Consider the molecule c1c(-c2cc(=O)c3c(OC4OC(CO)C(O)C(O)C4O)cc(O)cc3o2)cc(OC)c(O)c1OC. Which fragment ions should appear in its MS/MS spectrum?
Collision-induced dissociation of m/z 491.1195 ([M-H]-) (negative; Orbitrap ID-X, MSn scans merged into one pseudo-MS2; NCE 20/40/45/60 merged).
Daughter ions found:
strong (>30%): 271.024 [C14H7O6-] 299.018 314.042 [C16H10O7-] 329.065 [C17H13O7-]
medium (5-30%): 65.003 [C4HO-] 107.014 [C6H3O2-] 151.004 [C7H3O4-] 199.040 243.029 [C13H7O5-] 313.034 [C16H9O7-] 491.118 [C23H23O12-]
weak (<5%): 63.024 133.030 [C8H5O2-] 161.024 [C9H5O3-] 201.019 [C11H5O4-] 215.035 [C12H7O4-] 227.034 255.029 285.039 [C15H9O6-] 312.997
